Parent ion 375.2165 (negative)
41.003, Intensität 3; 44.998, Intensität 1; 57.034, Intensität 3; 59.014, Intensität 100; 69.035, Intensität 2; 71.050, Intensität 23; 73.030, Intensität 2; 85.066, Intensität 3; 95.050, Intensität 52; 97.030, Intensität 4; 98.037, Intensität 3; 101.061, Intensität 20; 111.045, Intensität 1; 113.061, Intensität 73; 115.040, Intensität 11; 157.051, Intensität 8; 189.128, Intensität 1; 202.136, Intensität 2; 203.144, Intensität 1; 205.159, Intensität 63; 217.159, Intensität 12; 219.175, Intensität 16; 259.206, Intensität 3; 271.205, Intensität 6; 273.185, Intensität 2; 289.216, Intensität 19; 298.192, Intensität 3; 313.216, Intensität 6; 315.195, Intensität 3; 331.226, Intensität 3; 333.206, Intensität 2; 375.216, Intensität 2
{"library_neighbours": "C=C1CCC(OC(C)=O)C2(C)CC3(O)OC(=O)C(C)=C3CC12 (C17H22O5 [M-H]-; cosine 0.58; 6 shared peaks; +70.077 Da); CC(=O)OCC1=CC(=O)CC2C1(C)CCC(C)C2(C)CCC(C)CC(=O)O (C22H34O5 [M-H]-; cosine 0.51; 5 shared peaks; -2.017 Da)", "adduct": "[M-H]-", "neutral_mass": "376.2250", "formula": "C22H32O5", "fragments": "205.159 C14H21O-, 113.061 C6H9O2-, 59.014 C2H3O2-", "rdbe": "7", "class": "Lipids and lipid-like molecules > Prenol lipids > Diterpenoids", "np_class": "Terpenoids; Diterpenoids", "smiles": "CC(=O)OCC(=CC(=O)O)CCC1C(C)=CC(=O)C2C(C)(C)CCCC12C", "name": "16-Acetoxy-6-oxo-7,13-labdadien-15-oic acid", "instrument": "Orbitrap ID-X", "collision_energy": "NCE 30%"}
